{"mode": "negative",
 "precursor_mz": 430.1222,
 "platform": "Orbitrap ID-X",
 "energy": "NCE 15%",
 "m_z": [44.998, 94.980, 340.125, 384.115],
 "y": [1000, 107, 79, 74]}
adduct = [M+HCOO]-
neutral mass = 385.1238
formula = C20H17F2N3O3
name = Sarafloxacin
smiles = O=C(O)c1cn(-c2ccc(F)cc2)c2cc(N3CCNCC3)c(F)cc2c1=O
